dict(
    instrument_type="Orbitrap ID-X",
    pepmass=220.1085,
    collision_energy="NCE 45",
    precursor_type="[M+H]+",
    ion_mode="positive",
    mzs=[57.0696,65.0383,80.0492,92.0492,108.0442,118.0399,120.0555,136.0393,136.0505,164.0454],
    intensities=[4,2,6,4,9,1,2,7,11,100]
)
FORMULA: C11H13N3O2
SMILES: CC(C)Cn1ncc2cc(C(=O)O)cnc21
